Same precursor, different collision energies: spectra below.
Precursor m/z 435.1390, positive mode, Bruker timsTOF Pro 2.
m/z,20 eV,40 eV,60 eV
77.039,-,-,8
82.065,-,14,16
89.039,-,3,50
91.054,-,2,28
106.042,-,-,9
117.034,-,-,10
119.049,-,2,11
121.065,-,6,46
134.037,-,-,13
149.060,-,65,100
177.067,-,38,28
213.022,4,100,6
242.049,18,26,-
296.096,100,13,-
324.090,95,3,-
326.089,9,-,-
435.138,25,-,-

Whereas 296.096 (C14H18NO4S+) is the most intense fragment under gentle conditions, 149.060 (C9H9O2+) prevails under harsh ones.
Anyone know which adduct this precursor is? [M+H]+
Fragment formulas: 324.090 C15H18NO5S+, 296.096 C14H18NO4S+, 149.060 C9H9O2+, 134.037 C8H6O2+, 121.065 C8H9O+, 119.049 C8H7O+, 117.034 C8H5O+, 91.054 C7H7+
Write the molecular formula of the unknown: C21H23FN2O5S
Can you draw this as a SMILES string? COC(=O)Cc1ccc(S(=O)(=O)N2CCC(C(=O)Nc3ccc(F)cc3)CC2)cc1
